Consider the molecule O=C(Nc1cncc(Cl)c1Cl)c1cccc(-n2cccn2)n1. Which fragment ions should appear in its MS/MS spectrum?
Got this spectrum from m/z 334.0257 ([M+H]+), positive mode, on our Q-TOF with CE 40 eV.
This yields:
90.0343:3[C6H4N+] 117.0451:36 144.0564:100[C8H6N3+] 298.0498:11[C14H9ClN5O+]
Collision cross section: 172.9
